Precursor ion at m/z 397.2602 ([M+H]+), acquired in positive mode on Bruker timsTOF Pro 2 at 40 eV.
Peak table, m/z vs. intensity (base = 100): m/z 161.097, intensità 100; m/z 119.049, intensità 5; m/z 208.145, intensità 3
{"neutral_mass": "396.2525", "formula": "C23H32N4O2", "rdbe": "10", "smiles": "Cc1nn(C)c(C)c1C1C(CNCc2ccc3c(c2)CC(C)(C)O3)CC(=O)N1C"}
